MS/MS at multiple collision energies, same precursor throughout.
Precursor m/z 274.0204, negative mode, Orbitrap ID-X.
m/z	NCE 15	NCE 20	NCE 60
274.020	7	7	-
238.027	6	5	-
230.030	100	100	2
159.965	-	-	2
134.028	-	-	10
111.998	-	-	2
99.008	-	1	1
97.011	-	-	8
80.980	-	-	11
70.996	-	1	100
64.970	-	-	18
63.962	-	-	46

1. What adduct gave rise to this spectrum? [M-H]-
2. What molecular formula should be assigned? C10H13NO4S2
3. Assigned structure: Cc1cc(S(=O)(=O)N2CCCC2)sc1C(=O)O
